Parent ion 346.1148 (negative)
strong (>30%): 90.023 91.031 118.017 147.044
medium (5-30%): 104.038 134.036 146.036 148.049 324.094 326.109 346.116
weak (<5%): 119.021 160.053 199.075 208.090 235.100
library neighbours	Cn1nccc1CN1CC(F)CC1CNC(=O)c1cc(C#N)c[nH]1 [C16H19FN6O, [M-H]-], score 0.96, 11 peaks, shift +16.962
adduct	[M-H]-
formula	C16H18FN5OS
fragments	326.109 C16H16N5OS-; 235.100 C11H12FN4O-; 199.075 C11H9N3O-; 160.053 C8H6N3O-; 147.044 C7H5N3O-; 146.036 C7H4N3O-; 134.036 C6H4N3O-; 91.031 C5H3N2-
smiles	Cc1nc(CN2CC(F)CC2CNC(=O)c2cc(C#N)c[nH]2)cs1
instrument	Bruker timsTOF Pro 2
collision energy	40 eV
ccs	184.2
